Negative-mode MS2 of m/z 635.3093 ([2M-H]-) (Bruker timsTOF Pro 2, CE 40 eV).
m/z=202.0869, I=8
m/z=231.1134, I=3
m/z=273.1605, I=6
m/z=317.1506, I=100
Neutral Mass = 318.1580
Formula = C17H22N2O4
Smiles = C(=O)(NCCc1cccc(C(=O)O)c1)C1CC(=O)N(C(C)C)C1
